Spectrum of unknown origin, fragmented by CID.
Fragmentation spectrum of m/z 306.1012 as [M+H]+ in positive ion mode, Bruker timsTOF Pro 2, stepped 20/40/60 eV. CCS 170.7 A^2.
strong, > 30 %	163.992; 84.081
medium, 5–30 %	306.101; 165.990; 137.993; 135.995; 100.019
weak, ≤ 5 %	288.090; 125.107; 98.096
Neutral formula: C15H16ClN3O2
Assigned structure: CN(C(=O)c1cc(C#N)ccc1Cl)C1CCCCNC1=O
